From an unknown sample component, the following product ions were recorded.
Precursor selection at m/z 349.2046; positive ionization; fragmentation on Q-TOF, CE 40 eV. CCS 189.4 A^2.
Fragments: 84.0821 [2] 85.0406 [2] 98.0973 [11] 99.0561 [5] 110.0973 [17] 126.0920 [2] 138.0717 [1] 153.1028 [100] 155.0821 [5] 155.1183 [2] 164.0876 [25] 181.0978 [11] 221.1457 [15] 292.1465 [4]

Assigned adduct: [M+H]+. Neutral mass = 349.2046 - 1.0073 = 348.1973 Da.
31 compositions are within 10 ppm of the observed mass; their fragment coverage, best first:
C18H25FN4O2 +3.4 ppm, 82%
C11H22F2N10O +7.8 ppm, 72%
C16H33N2O2PS -7.8 ppm, 67%
C13H28N6O3S +8.5 ppm, 67%
Fragment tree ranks C18H25FN4O2 first (+3.4 ppm, RDBE 8).
Consistent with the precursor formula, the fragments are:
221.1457 C13H18FN2+, loss of C5H8N2O2
181.0978 C9H13N2O2+, loss of C9H13FN2
164.0876 C10H11FN+, loss of C8H15N3O2
153.1028 C8H13N2O+, loss of C10H13FN2O
110.0973 C7H12N+, loss of C11H14FN3O2
99.0561 C4H7N2O+, loss of C14H19FN2O
98.0973 C6H12N+, loss of C12H14FN3O2
Annotated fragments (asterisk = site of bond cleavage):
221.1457 *C(C)N1CCC(Nc2ccc(F)cc2)CC1
181.0978 *C(=O)NC(=O)C(C)N1CCC(*)CC1
110.0973 *C1CCN(C(*)C)CC1
99.0561 *NC(=O)NC1CC1
The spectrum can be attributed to 3-cyclopropyl-1-(2-{4-[(4-fluorophenyl)amino]piperidin-1-yl}propanoyl)urea, C18H25FN4O2, c1cc(F)ccc1NC1CCN(C(C)C(=O)NC(=O)NC2CC2)CC1.
